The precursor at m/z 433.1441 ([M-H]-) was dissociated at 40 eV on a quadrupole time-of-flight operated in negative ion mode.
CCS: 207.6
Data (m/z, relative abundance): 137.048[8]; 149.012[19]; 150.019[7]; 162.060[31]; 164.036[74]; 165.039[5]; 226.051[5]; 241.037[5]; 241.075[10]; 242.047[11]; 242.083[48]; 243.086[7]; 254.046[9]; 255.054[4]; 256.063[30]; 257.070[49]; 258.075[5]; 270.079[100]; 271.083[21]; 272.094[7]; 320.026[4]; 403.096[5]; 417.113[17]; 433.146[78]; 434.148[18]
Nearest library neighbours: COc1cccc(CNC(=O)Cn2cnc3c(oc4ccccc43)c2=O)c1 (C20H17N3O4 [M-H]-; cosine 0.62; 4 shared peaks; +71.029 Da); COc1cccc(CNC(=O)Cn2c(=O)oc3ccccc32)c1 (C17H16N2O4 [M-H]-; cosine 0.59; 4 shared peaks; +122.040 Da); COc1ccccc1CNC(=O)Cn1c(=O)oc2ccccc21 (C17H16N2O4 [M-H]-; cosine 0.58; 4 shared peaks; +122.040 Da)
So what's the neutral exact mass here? 434.1512
Formula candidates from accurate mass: C21H26N2O6S (+0.5 ppm), C12H25F6N4O4P (-0.9 ppm), C30H23FS (+2.1 ppm), C18H33ClF2O3S2 (-3.2 ppm), C33H19F (+9.9 ppm); 214 CHNOPSFCl formulas within 10 ppm
Chemical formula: C21H26N2O6S
Identify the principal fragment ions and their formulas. 270.079 C15H12NO4-, 256.063 C14H10NO4-, 242.083 C14H12NO3-, 164.036 C8H6NO3-, 162.060 C6H12NO2S-
Identify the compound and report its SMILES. COc1cc(O)cc(NC(=O)c2ccc(OC)c(S(=O)(=O)N3CCCCC3C)c2)c1
